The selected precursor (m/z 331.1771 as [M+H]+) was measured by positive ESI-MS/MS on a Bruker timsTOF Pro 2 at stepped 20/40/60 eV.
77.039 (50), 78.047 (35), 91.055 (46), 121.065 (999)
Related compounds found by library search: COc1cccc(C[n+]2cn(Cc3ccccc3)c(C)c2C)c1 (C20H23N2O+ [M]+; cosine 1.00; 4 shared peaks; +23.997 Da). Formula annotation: C17H22N4O3. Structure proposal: COc1ccc(Cn2ccc(NC(=O)N3CCOC(C)C3)n2)cc1.
